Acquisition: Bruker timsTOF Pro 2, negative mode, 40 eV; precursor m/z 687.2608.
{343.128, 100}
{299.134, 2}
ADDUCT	[2M-H]-
FORMULA	C16H19F3N2O3
